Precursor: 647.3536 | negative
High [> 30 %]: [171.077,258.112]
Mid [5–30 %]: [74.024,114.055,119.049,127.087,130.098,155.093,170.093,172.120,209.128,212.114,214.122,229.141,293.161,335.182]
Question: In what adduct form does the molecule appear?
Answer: [M-H]-
Question: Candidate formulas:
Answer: C25H51F3N8O6S (+0.7 ppm), C28H50F6N6O2S (-1.8 ppm), C30H48N8O8 (+2.1 ppm), C29H49N10O5P (-2.5 ppm); 229 CHNOPSFCl formulas within 5 ppm
Question: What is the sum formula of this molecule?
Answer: C30H48N8O8
Question: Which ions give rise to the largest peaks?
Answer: 258.112 C15H16NO3-; 229.141 C8H17N6O2-; 172.120 C6H14N5O-; 74.024 C2H4NO2-
Question: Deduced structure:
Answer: CC(C)CC(NC(=O)C(Cc1ccc(O)cc1)NC(=O)C(N)CCCN=C(N)N)C(=O)N1CCCC1C(=O)NC(C(=O)O)C(C)O
Question: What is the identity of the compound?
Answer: proctolin
Question: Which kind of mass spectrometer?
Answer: Orbitrap ID-X
Question: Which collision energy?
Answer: NCE 45
